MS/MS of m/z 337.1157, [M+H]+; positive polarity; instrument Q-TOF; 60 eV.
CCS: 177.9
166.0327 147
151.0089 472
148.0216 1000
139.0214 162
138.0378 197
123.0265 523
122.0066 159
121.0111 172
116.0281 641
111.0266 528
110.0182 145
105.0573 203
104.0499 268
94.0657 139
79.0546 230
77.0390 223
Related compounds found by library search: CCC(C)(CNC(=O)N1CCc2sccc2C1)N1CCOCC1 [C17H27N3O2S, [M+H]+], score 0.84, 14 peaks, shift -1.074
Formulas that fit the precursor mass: C15H20N4OS2 (+1.7 ppm), C7H16F4N8OS (-5.9 ppm), C16H20ClF3O2 (-5.9 ppm), C11H20ClF3N2O4 (+6.1 ppm), C9H17ClN8O4 (+6.8 ppm); 79 CHNOPSFCl formulas within 10 ppm
Formula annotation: C15H20N4OS2
Fragmentation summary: 151.0089 C5H3N4S+; 148.0216 C8H6NS+; 123.0265 C7H7S+; 116.0281 C3H6N3S+; 111.0266 C6H7S+
Which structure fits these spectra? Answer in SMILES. CC(C)C(Sc1nncn1C)C(=O)N1CCc2sccc2C1
Which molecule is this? 3-methyl-2-[(4-methyl-4H-1,2,4-triazol-3-yl)sulfanyl]-1-{4H,5H,6H,7H-thieno[3,2-c]pyridin-5-yl}butan-1-one
